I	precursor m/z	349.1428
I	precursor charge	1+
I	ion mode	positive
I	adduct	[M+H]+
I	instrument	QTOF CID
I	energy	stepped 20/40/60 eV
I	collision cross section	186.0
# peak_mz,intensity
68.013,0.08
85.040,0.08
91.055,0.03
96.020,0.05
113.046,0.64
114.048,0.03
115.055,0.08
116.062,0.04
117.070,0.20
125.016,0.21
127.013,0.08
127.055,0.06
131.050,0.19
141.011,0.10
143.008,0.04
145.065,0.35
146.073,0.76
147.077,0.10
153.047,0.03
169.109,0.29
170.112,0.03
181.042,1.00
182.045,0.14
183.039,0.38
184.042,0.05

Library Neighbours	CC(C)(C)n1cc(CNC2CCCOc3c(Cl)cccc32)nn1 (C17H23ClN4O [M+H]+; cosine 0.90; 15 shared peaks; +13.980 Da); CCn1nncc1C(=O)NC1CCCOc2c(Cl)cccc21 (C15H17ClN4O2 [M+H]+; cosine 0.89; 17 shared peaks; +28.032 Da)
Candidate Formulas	C17H21ClN4O2 (+0.6 ppm), C12H24ClF3N4S (-2.0 ppm), C10H23F3N6S2 (-6.5 ppm), C14H24F4O3S (-7.8 ppm); 82 CHNOPSFCl formulas within 10 ppm
Formula	C17H21ClN4O2
Fragments	181.042 C10H10ClO+, 145.065 C10H9O+, 113.046 C3H5N4O+
Groups	amide; benzene ring; aryl chloride
Smiles	CC(C)(C)n1cc(C(=O)NC2CCCOc3c(Cl)cccc32)nn1
